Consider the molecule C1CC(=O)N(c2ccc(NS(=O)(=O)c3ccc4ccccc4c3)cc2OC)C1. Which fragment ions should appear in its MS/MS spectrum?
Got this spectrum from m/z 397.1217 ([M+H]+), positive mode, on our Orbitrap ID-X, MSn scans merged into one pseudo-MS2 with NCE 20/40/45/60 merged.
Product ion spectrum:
strong (>30%): 69.0334 [C4H5O+] 137.0708 [C7H9N2O+] 205.0971 [C11H13N2O2+] 397.1213 [C21H21N2O4S+]
medium (5-30%): 67.0416 [C4H5N+] 95.0365 135.0916 [C8H11N2+] 163.0865 [C9H11N2O+]
